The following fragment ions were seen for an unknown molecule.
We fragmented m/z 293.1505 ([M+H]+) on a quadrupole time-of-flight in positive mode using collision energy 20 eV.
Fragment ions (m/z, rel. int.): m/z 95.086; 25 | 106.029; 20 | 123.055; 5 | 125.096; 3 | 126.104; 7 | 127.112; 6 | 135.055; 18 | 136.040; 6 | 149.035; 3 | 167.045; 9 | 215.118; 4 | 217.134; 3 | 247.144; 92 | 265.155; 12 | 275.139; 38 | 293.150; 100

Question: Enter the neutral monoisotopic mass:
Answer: 292.1423
Question: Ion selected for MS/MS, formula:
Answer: C15H21N2O4+
Question: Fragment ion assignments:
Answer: 275.139 C15H19N2O3+; 247.144 C14H19N2O2+; 95.086 C7H11+
Question: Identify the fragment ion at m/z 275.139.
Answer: C15H19N2O3+
Question: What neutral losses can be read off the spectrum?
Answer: H2O (water) to 275.139, CH2O2 (formic acid (or H2O + CO)) to 247.144
Question: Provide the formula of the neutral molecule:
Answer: C15H20N2O4
Question: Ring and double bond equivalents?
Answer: 7
Question: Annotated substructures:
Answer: carboxylic acid; amide; methoxy; pyridine
Question: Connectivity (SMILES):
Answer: COCC1(NC(=O)c2ccnc(C(=O)O)c2)CCCCC1
